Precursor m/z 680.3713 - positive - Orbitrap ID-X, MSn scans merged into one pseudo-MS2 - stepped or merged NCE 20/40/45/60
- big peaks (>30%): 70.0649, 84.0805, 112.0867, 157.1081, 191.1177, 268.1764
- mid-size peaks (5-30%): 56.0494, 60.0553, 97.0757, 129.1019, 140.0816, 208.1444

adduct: [M+H]+
neutral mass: 679.3653
formula: C30H49N9O9
rdbe: 11
name: Thymopentin
smiles: N(C(=O)C(NC(=O)C(CC(=O)O)NC(=O)C(CCCCN)NC(=O)C(N)CCCN=C(N)N)C(C)C)C(Cc1ccc(O)cc1)C(=O)O
